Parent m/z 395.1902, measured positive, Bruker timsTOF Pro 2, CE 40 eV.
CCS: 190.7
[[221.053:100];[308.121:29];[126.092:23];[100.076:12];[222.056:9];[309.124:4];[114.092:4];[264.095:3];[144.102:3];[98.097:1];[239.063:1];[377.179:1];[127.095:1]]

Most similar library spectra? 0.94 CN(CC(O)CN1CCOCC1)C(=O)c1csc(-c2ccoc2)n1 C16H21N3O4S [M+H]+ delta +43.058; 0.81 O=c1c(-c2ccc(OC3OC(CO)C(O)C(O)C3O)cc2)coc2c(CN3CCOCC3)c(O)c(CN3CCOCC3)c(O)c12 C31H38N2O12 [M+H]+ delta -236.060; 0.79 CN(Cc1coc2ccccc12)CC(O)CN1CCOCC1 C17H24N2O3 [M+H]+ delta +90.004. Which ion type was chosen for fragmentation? [M+H]+. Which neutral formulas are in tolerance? C17H29F2N2O4P (-1.0 ppm), C19H24F2N4O3 (+3.2 ppm), C15H28F5N2O2P (+5.2 ppm), C19H30N4OS2 (-8.1 ppm); 92 CHNOPSFCl formulas within 10 ppm. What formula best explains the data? C19H24F2N4O3. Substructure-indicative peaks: 100.076 = methylene-morpholinium. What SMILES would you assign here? Cc1cc(C(=O)N(C)CC(O)CN2CCOCC2)nn1-c1c(F)cccc1F. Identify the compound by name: 1-(2,6-difluorophenyl)-N-[2-hydroxy-3-(morpholin-4-yl)propyl]-N,5-dimethyl-1H-pyrazole-3-carboxamide.
